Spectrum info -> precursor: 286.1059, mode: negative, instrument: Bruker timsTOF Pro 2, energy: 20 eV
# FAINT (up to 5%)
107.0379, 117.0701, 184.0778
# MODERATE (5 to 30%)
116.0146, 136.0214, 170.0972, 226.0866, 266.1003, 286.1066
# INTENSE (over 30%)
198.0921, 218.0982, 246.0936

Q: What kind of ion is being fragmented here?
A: [M-H]-
Q: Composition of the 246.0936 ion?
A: C14H13FNO2-
Q: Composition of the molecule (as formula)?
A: C14H16F3NO2
Q: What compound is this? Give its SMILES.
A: O=C(COCC(F)(F)F)NC1CC1Cc1ccccc1
